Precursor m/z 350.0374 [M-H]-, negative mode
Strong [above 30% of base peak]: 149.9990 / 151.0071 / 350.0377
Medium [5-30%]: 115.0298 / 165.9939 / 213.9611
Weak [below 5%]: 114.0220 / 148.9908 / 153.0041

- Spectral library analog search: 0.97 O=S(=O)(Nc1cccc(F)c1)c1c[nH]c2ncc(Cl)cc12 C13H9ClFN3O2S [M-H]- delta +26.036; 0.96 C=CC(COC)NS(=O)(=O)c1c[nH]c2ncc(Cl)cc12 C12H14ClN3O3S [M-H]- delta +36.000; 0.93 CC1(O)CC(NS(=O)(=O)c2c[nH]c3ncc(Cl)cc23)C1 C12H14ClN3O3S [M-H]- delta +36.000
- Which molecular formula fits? C15H14ClN3O3S
- The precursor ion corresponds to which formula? C15H13ClN3O3S-
- Functional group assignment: methoxy; aniline nitrogen; sulfonamide; benzene ring; pyridine; aryl chloride
- Any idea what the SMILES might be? c1cc(COC)cc(NS(=O)(=O)c2c[nH]c3ncc(Cl)cc23)c1
- Molecule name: 5-chloro-N-[3-(methoxymethyl)phenyl]-1H-pyrrolo[2,3-b]pyridine-3-sulfonamide
- Instrument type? Bruker timsTOF Pro 2
- CE: stepped 20/40/60 eV
- CCS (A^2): 180.5
